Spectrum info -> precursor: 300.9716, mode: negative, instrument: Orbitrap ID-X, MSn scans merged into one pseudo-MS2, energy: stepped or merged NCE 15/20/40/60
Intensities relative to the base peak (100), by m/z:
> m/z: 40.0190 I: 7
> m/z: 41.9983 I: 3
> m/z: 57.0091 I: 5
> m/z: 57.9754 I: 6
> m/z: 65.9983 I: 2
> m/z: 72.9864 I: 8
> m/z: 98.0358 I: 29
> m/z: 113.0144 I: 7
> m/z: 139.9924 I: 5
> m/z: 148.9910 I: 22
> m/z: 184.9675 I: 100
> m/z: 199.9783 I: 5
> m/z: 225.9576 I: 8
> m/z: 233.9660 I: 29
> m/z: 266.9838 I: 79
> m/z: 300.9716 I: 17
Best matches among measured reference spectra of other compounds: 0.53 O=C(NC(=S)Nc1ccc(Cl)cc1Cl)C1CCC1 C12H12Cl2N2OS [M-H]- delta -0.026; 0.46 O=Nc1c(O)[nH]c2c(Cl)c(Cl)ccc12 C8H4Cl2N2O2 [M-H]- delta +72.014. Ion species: [M-H]-. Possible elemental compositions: C8H4ClFN6O2S (-0.1 ppm), C9H12Cl2O5S (+2.1 ppm), C10H8Cl2N4OS (-2.4 ppm), C13H6ClF3OS (+2.9 ppm); 32 CHNOPSFCl formulas within 5 ppm. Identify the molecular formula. C10H8Cl2N4OS. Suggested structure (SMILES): N#CCC(=O)NNC(=S)Nc1ccc(Cl)c(Cl)c1. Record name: iKIX1.
